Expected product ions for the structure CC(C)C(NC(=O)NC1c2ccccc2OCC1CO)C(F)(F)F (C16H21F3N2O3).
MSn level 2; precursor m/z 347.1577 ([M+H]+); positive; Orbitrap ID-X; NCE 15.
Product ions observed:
INTENSE (30-100%): 133.0648 [C9H9O+]; 163.0754 [C10H11O2+]. MODERATE (5-30%): 145.0648 [C10H9O+]. FAINT (0-5%): 107.0493 [C7H7O+]; 185.0897 [C6H12F3N2O+].
